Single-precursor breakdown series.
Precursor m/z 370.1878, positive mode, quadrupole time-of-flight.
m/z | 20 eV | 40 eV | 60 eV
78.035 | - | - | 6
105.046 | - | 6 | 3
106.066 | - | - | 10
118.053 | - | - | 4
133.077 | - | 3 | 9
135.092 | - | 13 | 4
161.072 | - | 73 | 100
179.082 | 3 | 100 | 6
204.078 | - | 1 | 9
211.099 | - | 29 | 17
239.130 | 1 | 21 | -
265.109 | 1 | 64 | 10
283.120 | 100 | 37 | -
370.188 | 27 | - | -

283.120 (C15H15N4O2+) rules the low-energy spectrum, and 161.072 (C9H9N2O+) rules the high-energy one.
1. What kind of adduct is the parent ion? [M+H]+
2. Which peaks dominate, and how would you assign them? 283.120 C15H15N4O2+, 265.109 C15H13N4O+, 239.130 C14H15N4+, 211.099 C12H11N4+, 179.082 C9H11N2O2+, 161.072 C9H9N2O+, 135.092 C8H11N2+
3. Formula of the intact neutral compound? C19H23N5O3
4. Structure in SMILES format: O=C(NCC1CCn2ncc(C(=O)N3CCOCC3)c2C1)c1ccccn1
